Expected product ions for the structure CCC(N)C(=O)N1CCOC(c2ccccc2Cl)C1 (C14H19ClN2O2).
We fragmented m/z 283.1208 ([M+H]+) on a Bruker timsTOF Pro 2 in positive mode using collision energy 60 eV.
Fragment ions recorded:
MZ, I(rel), Annotation
77.039, 172, C6H5+
89.039, 97, C7H5+
91.055, 514, C7H7+
101.039, 207, C8H5+
102.047, 143, C8H6+
103.055, 688, C8H7+
115.055, 201, C9H7+
117.058, 382, C8H7N+
118.066, 999, C8H8N+
119.074, 706, C8H9N+
125.016, 645, C7H6Cl+
127.055, 108, C10H7+
128.063, 139, C10H8+
130.066, 835, C9H8N+
137.017, 84, C8H6Cl+
138.023, 105, C8H7Cl+
144.081, 496, C10H10N+
153.034, 129, 
154.043, 202, C8H9ClN+
164.026, 138, C9H7ClN+
